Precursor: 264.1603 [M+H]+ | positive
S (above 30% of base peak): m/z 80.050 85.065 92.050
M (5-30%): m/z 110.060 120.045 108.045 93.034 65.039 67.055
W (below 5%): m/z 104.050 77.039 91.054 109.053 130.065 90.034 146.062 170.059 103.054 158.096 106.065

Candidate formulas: C8H21N7OS (+0.7 ppm), C12H22FNO4 (-1.0 ppm), C15H21NO3 (+3.3 ppm); 9 CHNOPSFCl formulas within 10 ppm. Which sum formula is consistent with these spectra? C15H21NO3. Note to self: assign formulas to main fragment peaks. 120.045 C7H6NO+, 110.060 C6H8NO+, 108.045 C6H6NO+, 93.034 C6H5O+, 92.050 C6H6N+, 85.065 C5H9O+, 80.050 C5H6N+, 65.039 C5H5+. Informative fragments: 77.039 = phenyl. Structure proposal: CC(C)Oc1ccccc1NC(=O)C1OCCC1C. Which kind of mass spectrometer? Bruker timsTOF Pro 2. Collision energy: 60 eV. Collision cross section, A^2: 159.9.
